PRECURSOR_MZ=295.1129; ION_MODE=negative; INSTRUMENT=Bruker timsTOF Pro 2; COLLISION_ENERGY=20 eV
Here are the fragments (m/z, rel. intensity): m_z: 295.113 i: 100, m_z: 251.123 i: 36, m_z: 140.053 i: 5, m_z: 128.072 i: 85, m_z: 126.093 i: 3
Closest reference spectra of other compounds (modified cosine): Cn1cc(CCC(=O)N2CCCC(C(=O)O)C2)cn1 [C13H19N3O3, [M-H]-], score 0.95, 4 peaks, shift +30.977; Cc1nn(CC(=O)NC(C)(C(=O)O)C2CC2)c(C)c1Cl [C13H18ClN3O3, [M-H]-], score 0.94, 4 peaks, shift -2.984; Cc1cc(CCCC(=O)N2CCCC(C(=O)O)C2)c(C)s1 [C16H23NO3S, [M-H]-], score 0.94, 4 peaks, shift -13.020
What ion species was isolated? [M-H]-
What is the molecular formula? C14H20N2O3S
Identify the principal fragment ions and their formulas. 251.123 C13H19N2OS-; 140.053 C7H10NS-; 128.072 C6H10NO2-
Functional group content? carboxylic acid; amide; piperidine; thiazole
What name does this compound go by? 1-[4-(2-methyl-1,3-thiazol-4-yl)butanoyl]piperidine-3-carboxylic acid
Q: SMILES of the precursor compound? C(=O)(CCCc1csc(C)n1)N1CCCC(C(=O)O)C1
